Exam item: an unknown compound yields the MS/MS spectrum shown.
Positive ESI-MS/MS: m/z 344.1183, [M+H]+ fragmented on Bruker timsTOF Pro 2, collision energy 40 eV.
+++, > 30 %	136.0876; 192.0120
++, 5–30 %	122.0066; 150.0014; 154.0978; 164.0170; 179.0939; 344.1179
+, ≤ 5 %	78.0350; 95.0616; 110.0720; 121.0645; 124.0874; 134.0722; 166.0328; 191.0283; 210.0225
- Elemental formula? C16H17N5O2S
- Translate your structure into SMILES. Cc1oc(-c2cccs2)nc1C(=O)NC1CCc2nnc(C)n2C1
